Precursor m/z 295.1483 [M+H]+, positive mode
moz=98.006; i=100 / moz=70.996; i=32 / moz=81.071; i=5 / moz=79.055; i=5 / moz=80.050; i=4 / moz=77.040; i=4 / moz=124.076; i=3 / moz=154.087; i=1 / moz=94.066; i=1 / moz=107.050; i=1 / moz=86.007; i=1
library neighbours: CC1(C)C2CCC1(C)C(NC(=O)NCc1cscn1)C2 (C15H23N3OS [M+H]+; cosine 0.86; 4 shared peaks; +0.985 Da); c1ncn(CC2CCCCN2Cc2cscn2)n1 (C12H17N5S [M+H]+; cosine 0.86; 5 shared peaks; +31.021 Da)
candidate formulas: C15H22N2O2S (+2.8 ppm), C14H27ClO2S (-3.4 ppm), C13H24FO4P (+4.8 ppm), C12H26N2O2S2 (-8.7 ppm), C10H20F2N6S (-9.5 ppm); 24 CHNOPSFCl formulas within 10 ppm
formula: C15H22N2O2S
name: tert-butyl 7-[(1,3-thiazol-4-yl)methyl]-7-azabicyclo[2.2.1]heptane-2-carboxylate
smiles: CC(C)(C)OC(=O)C1CC2CCC1N2Cc1cscn1
instrument: Bruker timsTOF Pro 2
collision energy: 60 eV
ccs: 169.9
